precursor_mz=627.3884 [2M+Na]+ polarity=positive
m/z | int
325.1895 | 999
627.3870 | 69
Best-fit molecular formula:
C18H26N2O2
Instrument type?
Bruker timsTOF Pro 2
Energy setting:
20 eV
CCS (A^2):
263.4
